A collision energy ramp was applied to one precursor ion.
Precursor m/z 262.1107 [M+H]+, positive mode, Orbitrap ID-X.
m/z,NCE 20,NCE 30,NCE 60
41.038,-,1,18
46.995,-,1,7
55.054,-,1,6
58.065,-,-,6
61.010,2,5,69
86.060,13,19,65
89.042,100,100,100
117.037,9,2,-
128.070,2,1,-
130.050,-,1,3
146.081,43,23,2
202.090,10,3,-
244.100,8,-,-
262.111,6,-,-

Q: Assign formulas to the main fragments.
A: 202.090 C9H16NO2S+; 146.081 C6H12NO3+; 89.042 C4H9S+; 86.060 C4H8NO+; 61.010 C2H5S+; 41.038 C3H5+
Q: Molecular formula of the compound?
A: C11H19NO4S
Q: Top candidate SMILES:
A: CSCC(C)C(=O)N1CCOCC1CC(=O)O
